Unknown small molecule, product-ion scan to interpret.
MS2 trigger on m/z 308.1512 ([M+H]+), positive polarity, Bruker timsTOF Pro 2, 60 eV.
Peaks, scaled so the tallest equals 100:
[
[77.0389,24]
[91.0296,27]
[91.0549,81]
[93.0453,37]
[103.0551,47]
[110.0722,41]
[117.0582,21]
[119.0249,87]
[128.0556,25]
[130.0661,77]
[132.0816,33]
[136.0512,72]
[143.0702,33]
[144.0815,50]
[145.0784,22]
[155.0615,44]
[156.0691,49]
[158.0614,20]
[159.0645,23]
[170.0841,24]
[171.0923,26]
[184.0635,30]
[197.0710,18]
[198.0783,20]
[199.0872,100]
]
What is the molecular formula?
C17H17N5O
Assigned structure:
c1(C(=O)Nc2ccc(N)nc2)cnn(-c2ccccc2C)c1C
